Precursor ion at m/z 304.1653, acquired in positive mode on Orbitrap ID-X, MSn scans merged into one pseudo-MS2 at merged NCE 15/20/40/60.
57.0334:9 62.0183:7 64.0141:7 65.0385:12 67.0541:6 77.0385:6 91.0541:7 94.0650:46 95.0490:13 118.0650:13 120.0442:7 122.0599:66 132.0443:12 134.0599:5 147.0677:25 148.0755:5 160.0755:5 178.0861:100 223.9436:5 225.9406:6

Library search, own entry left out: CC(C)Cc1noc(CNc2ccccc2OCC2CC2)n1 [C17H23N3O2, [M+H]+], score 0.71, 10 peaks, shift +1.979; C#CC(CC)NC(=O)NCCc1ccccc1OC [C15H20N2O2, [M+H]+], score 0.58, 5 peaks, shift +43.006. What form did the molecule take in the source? [M+H]+. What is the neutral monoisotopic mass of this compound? 303.1583. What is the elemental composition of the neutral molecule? C16H21N3O3. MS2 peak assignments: 178.0861 C10H12NO2+, 147.0677 C9H9NO+, 122.0599 C7H8NO+, 95.0490 C6H7O+, 94.0650 C6H8N+. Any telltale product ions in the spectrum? 77.0385 = phenyl. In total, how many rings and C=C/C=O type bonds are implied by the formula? 8. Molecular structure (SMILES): c12ccccc1OC(CO)CN2Cc1nc(CC(C)C)no1.
